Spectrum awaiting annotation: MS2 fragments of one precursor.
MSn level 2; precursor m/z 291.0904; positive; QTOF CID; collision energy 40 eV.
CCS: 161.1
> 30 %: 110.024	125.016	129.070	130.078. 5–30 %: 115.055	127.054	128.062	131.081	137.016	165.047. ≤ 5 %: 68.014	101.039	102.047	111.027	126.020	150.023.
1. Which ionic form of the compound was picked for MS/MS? [M+H]+
2. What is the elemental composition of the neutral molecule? C15H15ClN2O2
3. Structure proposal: Cc1ocnc1C(=O)NCC1(c2ccccc2Cl)CC1
